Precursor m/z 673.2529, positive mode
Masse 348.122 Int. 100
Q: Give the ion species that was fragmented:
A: [2M+Na]+
Q: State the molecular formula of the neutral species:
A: C19H19NO4
Q: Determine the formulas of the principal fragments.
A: 348.122 C19H19NNaO4+
Q: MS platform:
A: Bruker timsTOF Pro 2
Q: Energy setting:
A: 60 eV
Q: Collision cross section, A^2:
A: 234.4
